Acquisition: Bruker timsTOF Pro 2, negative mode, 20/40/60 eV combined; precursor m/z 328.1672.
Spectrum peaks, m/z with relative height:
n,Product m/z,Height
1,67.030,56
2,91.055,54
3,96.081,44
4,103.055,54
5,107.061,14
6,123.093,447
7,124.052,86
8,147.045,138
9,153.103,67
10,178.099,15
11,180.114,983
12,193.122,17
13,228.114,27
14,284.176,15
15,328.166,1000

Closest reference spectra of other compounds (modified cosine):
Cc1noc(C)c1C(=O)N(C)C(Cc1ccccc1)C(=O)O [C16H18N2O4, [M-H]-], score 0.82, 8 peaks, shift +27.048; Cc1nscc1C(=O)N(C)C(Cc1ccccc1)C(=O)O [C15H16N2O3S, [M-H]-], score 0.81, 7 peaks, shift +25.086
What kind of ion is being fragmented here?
[M-H]-
Possible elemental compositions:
C11H29ClN5O2P (-0.8 ppm), C18H23N3O3 (+1.6 ppm), C16H20FN7 (-5.9 ppm), C13H29FNO5P (-6.9 ppm); 35 CHNOPSFCl formulas within 10 ppm
Formula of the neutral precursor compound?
C18H23N3O3
Proposed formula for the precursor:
C18H22N3O3-
What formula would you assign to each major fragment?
180.114 C9H14N3O-, 153.103 C8H13N2O-, 147.045 C9H7O2-, 124.052 C5H6N3O-, 123.093 C7H11N2-
Identify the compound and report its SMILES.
CN(C(=O)c1cnn(C(C)(C)C)c1)C(Cc1ccccc1)C(=O)O
